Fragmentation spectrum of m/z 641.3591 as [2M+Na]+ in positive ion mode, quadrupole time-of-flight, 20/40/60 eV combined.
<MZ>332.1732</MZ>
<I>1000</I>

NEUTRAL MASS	309.1841
FORMULA	C19H23N3O
